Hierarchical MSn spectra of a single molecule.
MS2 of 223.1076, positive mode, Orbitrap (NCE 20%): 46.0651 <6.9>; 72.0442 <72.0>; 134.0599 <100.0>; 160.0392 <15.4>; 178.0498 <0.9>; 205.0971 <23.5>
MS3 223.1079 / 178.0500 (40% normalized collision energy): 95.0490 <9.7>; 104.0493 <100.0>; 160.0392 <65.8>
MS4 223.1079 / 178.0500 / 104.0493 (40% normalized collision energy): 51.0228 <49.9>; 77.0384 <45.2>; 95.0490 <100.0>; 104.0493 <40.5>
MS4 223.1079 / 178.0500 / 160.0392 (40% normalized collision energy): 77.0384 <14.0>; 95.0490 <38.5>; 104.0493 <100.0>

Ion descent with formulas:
C11H15N2O3+, minus C2H7N gives C9H8NO3+, minus C2H2O3 gives C7H6N+
C11H15N2O3+, minus C2H7N gives C9H8NO3+, minus H2O gives C9H6NO2+
What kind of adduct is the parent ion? [M+H]+
Elemental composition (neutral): C11H14N2O3
Annotated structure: Cc1ccc(NC(=O)N(C)C)c(C(=O)O)c1
